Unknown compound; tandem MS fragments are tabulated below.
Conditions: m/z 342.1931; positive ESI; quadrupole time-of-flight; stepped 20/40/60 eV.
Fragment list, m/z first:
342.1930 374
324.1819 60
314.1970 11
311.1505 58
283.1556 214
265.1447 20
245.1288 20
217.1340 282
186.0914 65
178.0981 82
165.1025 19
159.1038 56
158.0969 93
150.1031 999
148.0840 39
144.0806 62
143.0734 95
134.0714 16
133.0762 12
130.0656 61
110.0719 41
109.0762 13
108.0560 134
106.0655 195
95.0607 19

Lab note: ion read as [M+H]+, so M = 342.1931 - 1.0073 = 341.1858 Da.
Neutral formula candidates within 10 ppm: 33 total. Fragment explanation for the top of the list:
C15H24FN5O3 -1.4 ppm, 96%
C18H23N5O2 +1.9 ppm, 100%
C16H28N3O3P -2.9 ppm, 96%
C13H24ClN9 +4.4 ppm, 95%
C16H22F3N5 +9.1 ppm, 88%
On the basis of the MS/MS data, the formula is C18H23N5O2 (+1.9 ppm; 10 rings and double bonds).
Breaking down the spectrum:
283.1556 C16H19N4O+, loss of C2H5NO
217.1340 C13H17N2O+, loss of C5H7N3O
186.0914 C12H12NO+, loss of C6H12N4O
178.0981 C9H12N3O+, loss of C9H12N2O
158.0969 C11H12N+, loss of C7H12N4O2
150.1031 C8H12N3+, loss of C10H12N2O2
143.0734 C10H9N+, loss of C8H15N4O2
108.0560 C5H6N3+, loss of C13H18N2O2
106.0655 C7H8N+, loss of C11H16N4O2
The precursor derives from N-methyl-2-(4-{[1-(1-methyl-1H-pyrazol-4-yl)-2-oxopiperidin-3-yl]amino}phenyl)acetamide (C18H23N5O2), SMILES CNC(=O)Cc1ccc(NC2CCCN(c3cnn(C)c3)C2=O)cc1.
